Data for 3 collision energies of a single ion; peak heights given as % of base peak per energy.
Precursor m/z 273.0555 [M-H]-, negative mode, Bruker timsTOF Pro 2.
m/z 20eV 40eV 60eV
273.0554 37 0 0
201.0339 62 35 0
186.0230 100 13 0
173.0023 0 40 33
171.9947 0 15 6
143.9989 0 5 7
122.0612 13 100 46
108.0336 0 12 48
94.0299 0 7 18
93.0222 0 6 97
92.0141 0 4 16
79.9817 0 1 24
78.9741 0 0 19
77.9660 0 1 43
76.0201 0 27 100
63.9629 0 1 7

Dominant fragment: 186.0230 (C7H8NO3S-) at low energy, 76.0201 (C5H2N-) at high energy.
- What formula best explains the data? C10H14N2O5S
- What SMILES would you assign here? S(=O)(=O)(NC(C)C(=O)O)c1ccc(OCC)nc1
